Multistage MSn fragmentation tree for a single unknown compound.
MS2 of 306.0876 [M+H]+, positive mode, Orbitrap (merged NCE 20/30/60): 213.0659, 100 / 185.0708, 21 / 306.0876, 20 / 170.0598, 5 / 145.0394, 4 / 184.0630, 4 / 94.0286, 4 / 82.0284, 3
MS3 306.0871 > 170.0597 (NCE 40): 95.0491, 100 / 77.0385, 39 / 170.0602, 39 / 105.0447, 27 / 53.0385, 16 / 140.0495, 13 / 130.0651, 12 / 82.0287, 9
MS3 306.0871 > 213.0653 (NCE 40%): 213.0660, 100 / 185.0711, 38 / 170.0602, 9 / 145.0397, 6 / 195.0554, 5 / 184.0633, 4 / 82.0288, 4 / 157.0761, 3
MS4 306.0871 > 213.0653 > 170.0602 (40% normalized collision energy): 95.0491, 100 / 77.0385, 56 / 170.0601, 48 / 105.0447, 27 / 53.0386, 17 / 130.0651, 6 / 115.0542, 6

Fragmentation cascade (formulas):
C17H12N3O3+ -(C5H3NO)-> C12H9N2O2+ -(CHNO)-> C11H8NO+
1. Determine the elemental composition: C17H11N3O3
2. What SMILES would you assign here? c1ccc2c(=O)n(N=Cc3ccco3)c(-c3ccco3)nc2c1
